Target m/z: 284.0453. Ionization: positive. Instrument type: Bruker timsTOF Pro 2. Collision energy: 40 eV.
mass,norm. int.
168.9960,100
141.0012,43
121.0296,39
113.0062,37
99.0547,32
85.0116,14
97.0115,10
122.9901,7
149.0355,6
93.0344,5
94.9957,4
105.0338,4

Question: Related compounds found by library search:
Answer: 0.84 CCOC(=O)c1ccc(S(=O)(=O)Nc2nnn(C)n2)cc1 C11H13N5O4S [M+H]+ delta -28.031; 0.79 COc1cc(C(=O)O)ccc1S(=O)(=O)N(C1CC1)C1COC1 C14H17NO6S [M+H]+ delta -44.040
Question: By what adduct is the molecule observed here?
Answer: [M+H]+
Question: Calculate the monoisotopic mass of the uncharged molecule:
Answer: 283.0375
Question: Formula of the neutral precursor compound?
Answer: C9H9N5O4S
Question: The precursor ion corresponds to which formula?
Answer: C9H10N5O4S+
Question: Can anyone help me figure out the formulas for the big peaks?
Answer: 168.9960 C7H5O3S+; 141.0012 C6H5O2S+; 121.0296 C7H5O2+
Question: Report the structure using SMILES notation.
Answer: Cn1nnc(NS(=O)(=O)c2ccc(C(=O)O)cc2)n1
Question: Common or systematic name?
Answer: 4-[(2-methyl-2H-1,2,3,4-tetrazol-5-yl)sulfamoyl]benzoic acid
